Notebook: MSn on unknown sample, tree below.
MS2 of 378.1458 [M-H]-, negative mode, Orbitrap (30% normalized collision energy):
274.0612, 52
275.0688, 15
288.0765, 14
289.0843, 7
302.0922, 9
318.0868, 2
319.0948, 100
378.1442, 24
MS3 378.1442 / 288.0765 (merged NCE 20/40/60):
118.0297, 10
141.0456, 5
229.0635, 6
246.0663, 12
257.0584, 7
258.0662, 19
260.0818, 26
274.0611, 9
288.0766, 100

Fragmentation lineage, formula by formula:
C21H20N3O4-, minus C4H10O2 gives C17H10N3O2-
State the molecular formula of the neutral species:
C21H21N3O4
Which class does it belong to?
Diazanaphthalenes / Benzodiazines
Enter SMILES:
C#Cc1cccc(Nc2ncnc3cc(OCCOC)c(OCCO)cc23)c1
